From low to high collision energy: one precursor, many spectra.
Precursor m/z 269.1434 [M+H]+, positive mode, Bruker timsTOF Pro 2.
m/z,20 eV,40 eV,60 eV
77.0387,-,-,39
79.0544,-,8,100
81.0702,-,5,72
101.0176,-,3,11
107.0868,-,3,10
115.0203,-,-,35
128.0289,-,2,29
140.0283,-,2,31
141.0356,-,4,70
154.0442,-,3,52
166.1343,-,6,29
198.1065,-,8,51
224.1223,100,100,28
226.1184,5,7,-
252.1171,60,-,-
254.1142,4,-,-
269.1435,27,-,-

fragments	252.1171 C12H18N3OS+, 224.1223 C11H18N3S+, 198.1065 C9H16N3S+, 166.1343 C9H16N3+, 154.0442 C6H8N3S+, 140.0283 C5H6N3S+, 128.0289 C4H6N3S+, 81.0702 C6H9+
formula	C12H20N4OS
smiles	C(Cc1n[nH]c(SC(C)C(N)=O)n1)C1CCCC1
